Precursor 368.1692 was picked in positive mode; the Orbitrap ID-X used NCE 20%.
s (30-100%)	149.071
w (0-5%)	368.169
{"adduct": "[M+H]+", "candidate_formulas": "C17H20F3N5O (-0.2 ppm), C9H22ClF4N9 (-1.0 ppm), C9H24F3N7O3S (+1.6 ppm), C15H25F3N3O2P (-4.7 ppm); 28 CHNOPSFCl formulas within 5 ppm", "formula": "C17H20F3N5O", "fragments": "149.071 C8H9N2O+", "smiles": "O=C(c1cnn2c1CCCC2)N1CCC(n2ccc(C(F)(F)F)n2)CC1"}
